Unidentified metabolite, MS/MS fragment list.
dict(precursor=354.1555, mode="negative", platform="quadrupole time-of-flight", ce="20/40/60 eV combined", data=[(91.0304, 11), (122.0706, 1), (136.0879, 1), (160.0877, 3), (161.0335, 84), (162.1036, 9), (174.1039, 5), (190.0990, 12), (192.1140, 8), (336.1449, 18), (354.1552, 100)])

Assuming [M-H]-, subtracting the adduct gives 354.1555 + 1.0073 = 355.1628 Da for the neutral.
Within 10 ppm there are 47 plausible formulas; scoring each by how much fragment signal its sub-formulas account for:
C12H22N9O2P -1.8 ppm, 100%
C16H20F3N5O +2.2 ppm, 100%
C13H22ClN9O -2.3 ppm, 100%
C18H21N5O3 -4.7 ppm, 100%
C13H21N7O5 +6.6 ppm, 100%
Coverage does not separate C16H20F3N5O from C18H21N5O3; the formula is C16H20F3N5O (+2.2 ppm, RDBE 8).
Fragments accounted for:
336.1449 C16H17F3N5-, loss of water (H2O)
192.1140 C10H14N3O-, loss of C6H5F3N2
190.0990 C10H12N3O-, loss of C6H7F3N2
174.1039 C10H12N3-, loss of C6H7F3N2O
162.1036 C9H12N3-, loss of C7H7F3N2O
161.0335 C6H4F3N2-, loss of C10H15N3O
91.0304 C5H3N2-, loss of C11H16F3N3O
Best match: CCc1nnc(C2CC(O)C(CNc3cccc(C(F)(F)F)n3)C2)[nH]1 [C16H20F3N5O]
